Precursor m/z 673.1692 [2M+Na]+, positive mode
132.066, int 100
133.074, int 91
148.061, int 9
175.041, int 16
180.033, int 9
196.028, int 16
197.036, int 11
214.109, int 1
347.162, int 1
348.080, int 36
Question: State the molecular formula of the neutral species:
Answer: C14H16FN3O3S
Question: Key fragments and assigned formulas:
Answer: 133.074 C6H10N2Na+
Question: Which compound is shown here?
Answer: 5-fluoro-4-{[1-(propan-2-yl)-1H-imidazol-4-yl]sulfonyl}-3,4-dihydro-2H-1,4-benzoxazine
Question: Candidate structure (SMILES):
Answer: CC(C)n1cnc(S(=O)(=O)N2CCOc3cccc(F)c32)c1
Question: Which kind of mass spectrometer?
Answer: Bruker timsTOF Pro 2
Question: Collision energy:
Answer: 60 eV
Question: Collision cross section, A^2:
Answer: 246.3
